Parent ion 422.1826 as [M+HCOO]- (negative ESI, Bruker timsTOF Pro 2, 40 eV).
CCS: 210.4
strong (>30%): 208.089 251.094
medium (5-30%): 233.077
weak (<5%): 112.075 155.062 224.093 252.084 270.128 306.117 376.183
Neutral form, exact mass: 377.1852. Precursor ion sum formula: C22H24N5O4-. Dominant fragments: 251.094 C14H11N4O-, 208.089 C13H10N3-, 112.075 C6H10NO-. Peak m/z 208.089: C13H10N3-. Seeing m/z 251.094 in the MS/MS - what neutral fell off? C8H13NO3. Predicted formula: C21H23N5O2. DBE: 13. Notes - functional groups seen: amide; benzene ring; pyridine; pyrrolidine; pyrazole. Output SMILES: O=C(NCCC(=O)N1CCCC1)c1cnc2c(cnn2Cc2ccccc2)c1. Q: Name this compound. 1-benzyl-N-[3-oxo-3-(pyrrolidin-1-yl)propyl]-1H-pyrazolo[3,4-b]pyridine-5-carboxamide.
